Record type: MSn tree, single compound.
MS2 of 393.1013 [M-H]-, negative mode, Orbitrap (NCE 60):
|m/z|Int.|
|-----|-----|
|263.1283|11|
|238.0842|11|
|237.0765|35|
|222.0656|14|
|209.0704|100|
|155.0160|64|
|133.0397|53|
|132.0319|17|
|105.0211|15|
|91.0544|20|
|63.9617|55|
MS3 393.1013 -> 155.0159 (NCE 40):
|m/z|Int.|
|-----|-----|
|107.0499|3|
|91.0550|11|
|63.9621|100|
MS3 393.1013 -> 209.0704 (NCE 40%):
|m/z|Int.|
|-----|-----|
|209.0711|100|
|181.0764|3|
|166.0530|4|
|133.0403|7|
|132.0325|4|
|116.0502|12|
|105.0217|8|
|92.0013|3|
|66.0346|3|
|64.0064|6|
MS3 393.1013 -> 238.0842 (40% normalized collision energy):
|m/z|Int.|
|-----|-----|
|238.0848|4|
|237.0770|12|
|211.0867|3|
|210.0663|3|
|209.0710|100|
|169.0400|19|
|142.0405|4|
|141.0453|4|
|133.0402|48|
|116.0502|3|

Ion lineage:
C20H17N4O3S- -(C7H7O2S)-> C13H10N4O-
FORMULA	C20H18N4O3S
SMILES	Cc1ccc(S(=O)(=O)c2c(Nc3ccccc3)[nH]n3c(=O)cc(C)nc23)cc1
